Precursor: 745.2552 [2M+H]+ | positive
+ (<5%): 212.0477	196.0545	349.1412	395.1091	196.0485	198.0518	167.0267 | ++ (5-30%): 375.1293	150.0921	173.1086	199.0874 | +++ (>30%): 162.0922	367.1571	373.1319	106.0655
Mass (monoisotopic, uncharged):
372.1241
Candidate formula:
C20H21ClN2O3
Canonical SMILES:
CCNC(=O)c1ccc(CNC(=O)Cc2cc(Cl)cc3c2OCC3)cc1
Instrument:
Bruker timsTOF Pro 2
Collision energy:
stepped 20/40/60 eV
Collision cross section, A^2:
259.8
